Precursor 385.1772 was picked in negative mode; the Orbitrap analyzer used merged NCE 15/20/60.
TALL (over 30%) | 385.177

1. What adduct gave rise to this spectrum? [M+Cl]-
2. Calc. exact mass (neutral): 350.2093
3. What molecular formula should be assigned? C20H30O5
